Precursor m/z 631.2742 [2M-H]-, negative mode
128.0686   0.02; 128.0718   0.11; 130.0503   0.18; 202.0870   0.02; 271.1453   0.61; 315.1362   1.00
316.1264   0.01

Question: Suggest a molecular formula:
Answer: C17H20N2O4
Question: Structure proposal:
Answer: Cc1cccc2c(CCC(=O)N3CCOCC3C(=O)O)c[nH]c12
Question: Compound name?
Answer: 4-[3-(7-methyl-1H-indol-3-yl)propanoyl]morpholine-3-carboxylic acid
Question: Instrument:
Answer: Bruker timsTOF Pro 2
Question: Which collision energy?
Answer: 40 eV
Question: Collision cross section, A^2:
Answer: 235.7
